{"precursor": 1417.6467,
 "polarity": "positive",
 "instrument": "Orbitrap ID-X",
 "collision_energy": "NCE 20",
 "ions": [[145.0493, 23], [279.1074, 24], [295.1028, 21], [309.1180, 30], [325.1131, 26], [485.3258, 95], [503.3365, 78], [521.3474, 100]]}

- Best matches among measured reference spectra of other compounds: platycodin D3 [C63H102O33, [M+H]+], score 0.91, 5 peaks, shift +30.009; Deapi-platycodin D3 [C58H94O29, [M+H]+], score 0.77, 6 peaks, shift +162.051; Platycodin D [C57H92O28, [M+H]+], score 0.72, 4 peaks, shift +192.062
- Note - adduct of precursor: [M+H]+
- Provide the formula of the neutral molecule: C64H104O34
- Precursor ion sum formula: C64H105O34+
- What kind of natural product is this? Terpenoids > Triterpenoids > Oleanane triterpenoids
- Structure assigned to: Deapi-platycoside E
- SMILES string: CC1OC(OC2C(OC(=O)C34CCC(C)(C)CC3C3=CCC5C6(C)CC(O)C(OC7OC(COC8OC(COC9OC(CO)C(O)C(O)C9O)C(O)C(O)C8O)C(O)C(O)C7O)C(CO)(CO)C6CCC5(C)C3(C)CC4O)OCC(O)C2O)C(O)C(O)C1OC1OCC(O)C(O)C1O
